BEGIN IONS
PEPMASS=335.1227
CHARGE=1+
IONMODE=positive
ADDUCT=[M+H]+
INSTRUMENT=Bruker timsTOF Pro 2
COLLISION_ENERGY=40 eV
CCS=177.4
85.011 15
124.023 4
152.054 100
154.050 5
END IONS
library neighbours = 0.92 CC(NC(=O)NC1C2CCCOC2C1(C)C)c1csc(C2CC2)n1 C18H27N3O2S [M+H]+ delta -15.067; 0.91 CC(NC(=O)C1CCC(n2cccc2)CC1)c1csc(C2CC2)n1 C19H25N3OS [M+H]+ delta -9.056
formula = C17H19FN2O2S
precursor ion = C17H20FN2O2S+
smiles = COC(=O)C(NC(C)c1csc(C2CC2)n1)c1ccc(F)cc1
